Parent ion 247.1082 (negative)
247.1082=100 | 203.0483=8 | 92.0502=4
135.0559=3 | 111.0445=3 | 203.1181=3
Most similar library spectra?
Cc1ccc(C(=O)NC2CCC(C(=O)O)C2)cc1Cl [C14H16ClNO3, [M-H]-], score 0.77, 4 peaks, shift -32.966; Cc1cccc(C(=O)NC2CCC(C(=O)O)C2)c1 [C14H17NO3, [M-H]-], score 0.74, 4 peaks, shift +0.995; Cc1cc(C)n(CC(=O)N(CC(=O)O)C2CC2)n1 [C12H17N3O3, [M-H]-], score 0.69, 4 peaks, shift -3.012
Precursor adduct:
[M-H]-
Which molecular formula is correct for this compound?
C13H16N2O3
Best-matching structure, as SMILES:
Cc1ccc(C(=O)NC2CCC(C(=O)O)C2)cn1
Which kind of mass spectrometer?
Orbitrap ID-X
CE:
20% (normalized)
